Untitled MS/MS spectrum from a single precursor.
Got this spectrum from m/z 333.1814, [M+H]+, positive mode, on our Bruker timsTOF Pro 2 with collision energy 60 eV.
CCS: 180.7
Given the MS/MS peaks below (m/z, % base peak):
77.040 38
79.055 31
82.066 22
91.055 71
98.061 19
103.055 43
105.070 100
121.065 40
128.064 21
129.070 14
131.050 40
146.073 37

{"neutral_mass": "332.1736", "precursor_ion": "C18H25N2O4+", "diagnostic_ions": "77.040 = phenyl", "formula": "C18H24N2O4", "groups": "carboxylic acid; amide; methoxy; secondary amine; benzene ring; piperidine", "smiles": "C1(C(=O)NCC2(c3ccccc3OC)CC2)CCC(C(=O)O)NC1"}
